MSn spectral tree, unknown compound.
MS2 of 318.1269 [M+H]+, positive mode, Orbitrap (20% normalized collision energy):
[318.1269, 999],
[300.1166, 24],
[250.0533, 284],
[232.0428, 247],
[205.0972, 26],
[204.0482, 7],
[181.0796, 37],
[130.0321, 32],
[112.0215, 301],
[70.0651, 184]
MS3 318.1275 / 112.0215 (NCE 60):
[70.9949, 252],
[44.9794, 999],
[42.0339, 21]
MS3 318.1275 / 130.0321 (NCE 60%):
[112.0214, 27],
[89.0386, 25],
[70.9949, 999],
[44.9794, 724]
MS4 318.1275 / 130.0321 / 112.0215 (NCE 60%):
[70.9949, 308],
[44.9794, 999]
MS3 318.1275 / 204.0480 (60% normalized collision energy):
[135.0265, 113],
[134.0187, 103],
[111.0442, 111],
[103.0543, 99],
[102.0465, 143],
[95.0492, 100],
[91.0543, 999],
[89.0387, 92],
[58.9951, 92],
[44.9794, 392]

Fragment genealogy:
C16H20N3O2S+, minus C11H14N2O2 gives C5H6NS+
C16H20N3O2S+, minus C11H12N2O gives C5H8NOS+, minus H2O gives C5H6NS+
C16H20N3O2S+, minus C5H10N2O gives C11H10NOS+
1. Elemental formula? C16H19N3O2S
2. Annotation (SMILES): Cc1nc(COc2cccc(C(=O)NC3CCNC3)c2)cs1
